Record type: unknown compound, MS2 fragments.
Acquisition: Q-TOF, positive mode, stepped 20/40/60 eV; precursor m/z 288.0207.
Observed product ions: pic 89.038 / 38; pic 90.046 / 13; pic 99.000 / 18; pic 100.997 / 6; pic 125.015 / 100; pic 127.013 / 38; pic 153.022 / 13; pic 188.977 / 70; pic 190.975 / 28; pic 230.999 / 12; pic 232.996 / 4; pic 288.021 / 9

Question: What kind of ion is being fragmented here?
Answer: [M+H]+
Question: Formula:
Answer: C10H10ClN3O3S
Question: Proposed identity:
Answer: 2-chloro-5-methyl-N-(4-methyl-1,2,5-oxadiazol-3-yl)benzene-1-sulfonamide
Question: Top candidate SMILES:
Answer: Cc1ccc(Cl)c(S(=O)(=O)Nc2nonc2C)c1
